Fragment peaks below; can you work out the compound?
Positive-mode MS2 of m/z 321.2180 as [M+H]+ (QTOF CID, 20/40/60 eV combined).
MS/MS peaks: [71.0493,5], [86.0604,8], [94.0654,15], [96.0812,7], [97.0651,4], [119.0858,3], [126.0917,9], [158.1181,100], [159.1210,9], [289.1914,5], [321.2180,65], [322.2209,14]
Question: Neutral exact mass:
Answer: 320.2100
Question: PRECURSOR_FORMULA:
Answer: C18H29N2O3+
Question: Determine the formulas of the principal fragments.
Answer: 289.1914 C17H25N2O2+, 158.1181 C8H16NO2+, 126.0917 C7H12NO+, 97.0651 C6H9O+, 96.0812 C6H10N+, 94.0654 C6H8N+, 86.0604 C4H8NO+, 71.0493 C4H7O+
Question: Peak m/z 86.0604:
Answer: C4H8NO+
Question: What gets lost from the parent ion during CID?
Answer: CH4O (methanol) to 289.1914
Question: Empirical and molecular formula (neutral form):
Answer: C18H28N2O3
Question: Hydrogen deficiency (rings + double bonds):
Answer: 6
Question: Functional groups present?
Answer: amide, methoxy, tertiary amine, benzene ring, pyrrolidine
Question: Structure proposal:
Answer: COCC1CC(OC)CN1CC(=O)NCCc1ccccc1C
